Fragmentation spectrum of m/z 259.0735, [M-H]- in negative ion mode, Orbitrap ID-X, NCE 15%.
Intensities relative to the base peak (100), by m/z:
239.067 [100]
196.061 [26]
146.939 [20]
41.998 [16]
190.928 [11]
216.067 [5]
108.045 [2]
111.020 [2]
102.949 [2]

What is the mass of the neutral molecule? 260.0808. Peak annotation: 239.067 C10H11N2O5-; 196.061 C9H10NO4-; 41.998 CNO-. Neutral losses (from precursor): FH (hydrogen fluoride) to 239.067. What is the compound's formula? C10H13FN2O5. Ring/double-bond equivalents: 5. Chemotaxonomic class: Nucleosides, nucleotides, and analogues > Pyrimidine nucleosides > Pyrimidine 2-deoxyribonucleosides. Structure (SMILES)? CC1(F)C(O)C(CO)OC1n1ccc(=O)[nH]c1=O.
